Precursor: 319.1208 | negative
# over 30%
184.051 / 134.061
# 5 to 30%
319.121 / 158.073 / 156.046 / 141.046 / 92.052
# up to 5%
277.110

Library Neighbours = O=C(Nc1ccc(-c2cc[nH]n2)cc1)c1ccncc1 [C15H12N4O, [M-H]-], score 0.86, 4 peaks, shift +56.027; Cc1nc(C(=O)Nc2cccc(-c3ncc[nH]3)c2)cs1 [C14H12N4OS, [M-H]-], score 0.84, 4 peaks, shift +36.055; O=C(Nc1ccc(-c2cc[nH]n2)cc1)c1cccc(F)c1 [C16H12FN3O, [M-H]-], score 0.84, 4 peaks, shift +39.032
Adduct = [M-H]-
Candidate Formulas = C14H25Cl2F3 (-1.5 ppm), C18H16N4O2 (+2.3 ppm), C9H23Cl2FN6O (-4.3 ppm), C12H24ClF3N2S (-6.3 ppm), C16H15F3N4 (+10.0 ppm); 52 CHNOPSFCl formulas within 10 ppm
Formula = C18H16N4O2
Smiles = c1cc(-c2cc[nH]n2)ccc1NC(=O)c1ccc(NC(C)=O)cc1
Name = 4-acetamido-N-[4-(1H-pyrazol-3-yl)phenyl]benzamide
Instrument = Bruker timsTOF Pro 2
Collision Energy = 40 eV
Ccs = 185.3
